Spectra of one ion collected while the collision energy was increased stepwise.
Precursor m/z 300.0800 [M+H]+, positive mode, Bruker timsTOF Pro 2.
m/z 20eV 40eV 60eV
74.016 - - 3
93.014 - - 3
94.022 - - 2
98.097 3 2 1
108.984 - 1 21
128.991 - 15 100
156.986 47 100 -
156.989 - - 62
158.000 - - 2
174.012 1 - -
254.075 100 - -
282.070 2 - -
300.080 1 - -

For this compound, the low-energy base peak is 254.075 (C13H14ClFNO+) and the high-energy base peak is 128.991 (C6H3ClF+).
FORMULA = C14H15ClFNO3
SMILES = O=C(NC1(C(=O)O)CCCCC1)c1cccc(F)c1Cl
